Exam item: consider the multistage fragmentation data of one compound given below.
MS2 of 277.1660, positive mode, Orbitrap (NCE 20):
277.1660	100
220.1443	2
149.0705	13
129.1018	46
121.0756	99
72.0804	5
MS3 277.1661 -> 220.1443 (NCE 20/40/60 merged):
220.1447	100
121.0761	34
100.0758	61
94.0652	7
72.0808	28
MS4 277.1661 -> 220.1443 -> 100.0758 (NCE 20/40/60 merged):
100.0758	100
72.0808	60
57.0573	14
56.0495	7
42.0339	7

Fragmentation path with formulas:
C14H21N4O2+ -(C2H3NO)-> C12H18N3O+ -(C7H8N2)-> C5H10NO+
1. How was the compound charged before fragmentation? [M+H]+
2. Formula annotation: C14H20N4O2
3. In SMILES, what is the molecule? CC1CN(C(=O)C2CCCc3[nH]ncc32)CC(=O)N1C
